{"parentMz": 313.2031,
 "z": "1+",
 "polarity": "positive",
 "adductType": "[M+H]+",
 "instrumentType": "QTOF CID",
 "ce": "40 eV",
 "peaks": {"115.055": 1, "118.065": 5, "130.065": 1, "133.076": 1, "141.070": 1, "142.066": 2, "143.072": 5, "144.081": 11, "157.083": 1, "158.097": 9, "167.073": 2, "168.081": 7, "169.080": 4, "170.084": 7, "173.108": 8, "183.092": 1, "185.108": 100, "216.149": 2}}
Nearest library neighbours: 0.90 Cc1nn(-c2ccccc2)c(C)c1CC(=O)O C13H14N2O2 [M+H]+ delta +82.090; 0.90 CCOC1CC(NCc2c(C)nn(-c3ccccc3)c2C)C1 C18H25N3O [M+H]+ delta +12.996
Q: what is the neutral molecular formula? C18H24N4O
Functional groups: urea, benzene ring, pyrazole
Proposed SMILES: Cc1nn(-c2ccccc2)c(C)c1CN(C)C(=O)NCC1CC1
